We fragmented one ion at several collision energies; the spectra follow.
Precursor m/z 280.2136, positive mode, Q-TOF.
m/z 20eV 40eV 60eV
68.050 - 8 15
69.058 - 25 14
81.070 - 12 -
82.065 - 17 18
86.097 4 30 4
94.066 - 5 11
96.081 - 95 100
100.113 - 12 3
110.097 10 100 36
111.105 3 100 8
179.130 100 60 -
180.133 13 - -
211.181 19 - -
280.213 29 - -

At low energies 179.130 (C9H15N4+) dominates the spectrum; 96.081 (C6H10N+) does so at high energies.
- Note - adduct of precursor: [M+H]+
- Neutral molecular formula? C14H25N5O
- Write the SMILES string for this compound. C1CC(n2ccnn2)CCN1C(C)C(=O)N(C)C(C)C
